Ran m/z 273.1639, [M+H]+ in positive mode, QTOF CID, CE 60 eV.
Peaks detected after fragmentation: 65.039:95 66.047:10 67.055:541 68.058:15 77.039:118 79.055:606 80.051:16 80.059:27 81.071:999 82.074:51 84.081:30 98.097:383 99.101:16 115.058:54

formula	C13H24N2O2S
smiles	CSC1CCC(NC(=O)NC2CCCCC2O)C1
